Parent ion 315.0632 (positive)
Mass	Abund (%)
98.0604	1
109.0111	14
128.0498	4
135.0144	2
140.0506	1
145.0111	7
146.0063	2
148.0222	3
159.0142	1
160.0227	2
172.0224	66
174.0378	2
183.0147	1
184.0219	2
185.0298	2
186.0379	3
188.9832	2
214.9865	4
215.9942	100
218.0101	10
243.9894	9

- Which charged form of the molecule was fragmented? [M+H]+
- What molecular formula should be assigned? C16H14N2OS2
- Which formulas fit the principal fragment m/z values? 243.9894 C12H6NOS2+; 218.0101 C11H8NS2+; 215.9942 C11H6NS2+
- SMILES: O=C(c1ccc(-c2nc3ccccc3s2)s1)N1CCCC1
- Instrument: Bruker timsTOF Pro 2
- Energy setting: 60 eV
